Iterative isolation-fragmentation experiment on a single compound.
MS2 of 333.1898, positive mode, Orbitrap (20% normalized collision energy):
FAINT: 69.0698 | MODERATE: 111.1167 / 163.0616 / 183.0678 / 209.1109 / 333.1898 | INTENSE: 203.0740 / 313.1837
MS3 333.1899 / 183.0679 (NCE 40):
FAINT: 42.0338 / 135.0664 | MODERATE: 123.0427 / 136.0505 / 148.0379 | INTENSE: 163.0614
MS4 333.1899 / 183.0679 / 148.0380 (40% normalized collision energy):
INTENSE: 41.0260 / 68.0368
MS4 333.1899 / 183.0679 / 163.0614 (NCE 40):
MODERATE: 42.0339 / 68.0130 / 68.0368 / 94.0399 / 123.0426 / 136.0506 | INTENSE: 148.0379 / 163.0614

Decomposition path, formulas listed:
C15H24F3N4O+, minus C8H16F2 gives C7H8FN4O+, minus CH4F gives C6H4N4O+
C15H24F3N4O+, minus C8H16F2 gives C7H8FN4O+, minus FH gives C7H7N4O+
{"adduct": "[M+H]+", "formula": "C15H23F3N4O", "smiles": "C(C)(C1CCCCC1)N(C)C(=O)Nc1cn(C)nc1C(F)(F)F", "name": "1-(1-cyclohexylethyl)-1-methyl-3-[1-methyl-3-(trifluoromethyl)-1H-pyrazol-4-yl]urea"}
